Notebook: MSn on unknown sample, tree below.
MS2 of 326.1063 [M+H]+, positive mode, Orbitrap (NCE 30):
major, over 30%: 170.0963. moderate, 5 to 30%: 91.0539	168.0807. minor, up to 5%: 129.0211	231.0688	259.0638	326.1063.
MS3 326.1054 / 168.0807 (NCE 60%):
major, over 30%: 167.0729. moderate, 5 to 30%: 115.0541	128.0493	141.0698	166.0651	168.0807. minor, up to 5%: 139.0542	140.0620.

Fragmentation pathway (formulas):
C18H17ClN3O+, minus C6H7ClN2O gives C12H10N+
Proposed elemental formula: C18H16ClN3O. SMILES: O=C(Nc1ccc(Cl)cn1)C(Cc1ccccc1)n1cccc1.
